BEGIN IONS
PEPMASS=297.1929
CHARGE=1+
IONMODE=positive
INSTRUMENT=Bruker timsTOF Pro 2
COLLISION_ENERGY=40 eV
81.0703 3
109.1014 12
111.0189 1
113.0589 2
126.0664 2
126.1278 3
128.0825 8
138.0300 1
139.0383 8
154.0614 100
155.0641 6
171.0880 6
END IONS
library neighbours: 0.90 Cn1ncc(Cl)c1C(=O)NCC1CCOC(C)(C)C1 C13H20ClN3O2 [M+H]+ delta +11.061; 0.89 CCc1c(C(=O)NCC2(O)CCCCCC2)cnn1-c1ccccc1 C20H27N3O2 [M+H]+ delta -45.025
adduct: [M+H]+
formula: C14H24N4O3
smiles: COc1cc(NC(=O)NCC2(O)CCC(C)CC2)nn1C
name: 1-[(1-hydroxy-4-methylcyclohexyl)methyl]-3-(5-methoxy-1-methyl-1H-pyrazol-3-yl)urea
